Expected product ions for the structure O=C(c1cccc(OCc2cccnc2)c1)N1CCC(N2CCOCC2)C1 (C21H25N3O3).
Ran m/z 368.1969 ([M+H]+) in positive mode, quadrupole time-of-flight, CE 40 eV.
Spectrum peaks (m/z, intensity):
| m/z | rel. int. |
|---|---|
| 92.049 | 12 |
| 128.060 | 2 |
| 156.081 | 10 |
| 183.068 | 2 |
| 184.075 | 9 |
| 212.071 | 100 |
| 213.081 | 3 |
CCS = 179.9
